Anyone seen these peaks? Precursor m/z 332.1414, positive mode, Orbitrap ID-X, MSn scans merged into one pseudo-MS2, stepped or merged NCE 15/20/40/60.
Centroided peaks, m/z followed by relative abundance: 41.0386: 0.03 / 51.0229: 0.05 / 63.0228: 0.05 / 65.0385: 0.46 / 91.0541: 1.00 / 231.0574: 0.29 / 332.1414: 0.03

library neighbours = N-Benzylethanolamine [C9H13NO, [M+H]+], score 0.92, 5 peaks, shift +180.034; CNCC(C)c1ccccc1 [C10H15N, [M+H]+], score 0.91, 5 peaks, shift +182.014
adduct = [M+H]+
formula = C19H22ClNO2
fragments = 231.0574 C14H12ClO+; 91.0541 C7H7+; 65.0385 C5H5+
rdbe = 9
smiles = Clc1cc(CNCC2CCCO2)ccc1OCc1ccccc1
